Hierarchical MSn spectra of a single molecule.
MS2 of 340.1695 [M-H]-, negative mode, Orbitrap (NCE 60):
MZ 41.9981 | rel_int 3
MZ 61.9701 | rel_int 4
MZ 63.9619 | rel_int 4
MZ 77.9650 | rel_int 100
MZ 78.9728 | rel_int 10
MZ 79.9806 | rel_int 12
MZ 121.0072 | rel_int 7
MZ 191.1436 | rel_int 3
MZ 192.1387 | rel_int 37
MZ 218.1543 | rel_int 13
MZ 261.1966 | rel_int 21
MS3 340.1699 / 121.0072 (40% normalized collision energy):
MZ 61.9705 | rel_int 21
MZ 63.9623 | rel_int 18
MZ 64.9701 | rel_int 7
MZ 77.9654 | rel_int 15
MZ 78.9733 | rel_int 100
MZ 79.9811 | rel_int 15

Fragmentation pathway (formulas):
C16H26N3O3S-, minus C14H21NO gives C2H5N2O2S-
Q: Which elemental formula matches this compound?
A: C16H27N3O3S
Q: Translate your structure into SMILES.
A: CC12CC3CC(C1)CC(C(=O)N1CCN(S(N)(=O)=O)CC1)(C3)C2
